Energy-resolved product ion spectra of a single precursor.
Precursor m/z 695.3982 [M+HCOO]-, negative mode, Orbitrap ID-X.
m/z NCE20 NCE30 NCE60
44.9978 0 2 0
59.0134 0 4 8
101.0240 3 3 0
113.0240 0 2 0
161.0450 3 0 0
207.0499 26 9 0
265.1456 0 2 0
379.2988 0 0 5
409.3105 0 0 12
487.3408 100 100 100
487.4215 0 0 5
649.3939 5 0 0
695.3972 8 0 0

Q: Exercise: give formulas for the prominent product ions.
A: 487.3408 C30H47O5-; 409.3105 C28H41O2-; 207.0499 C7H11O7-
Q: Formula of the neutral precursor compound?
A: C36H58O10
Q: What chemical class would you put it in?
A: Prenol lipids / Terpene glycosides
Q: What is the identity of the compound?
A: Arjunglucoside II
Q: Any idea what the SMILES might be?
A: C12CC(C)(C)CCC1(C(=O)OC1OC(CO)C(O)C(O)C1O)CCC1(C)C2=CCC2C3(C)CC(O)C(O)C(C)(CO)C3CCC21C
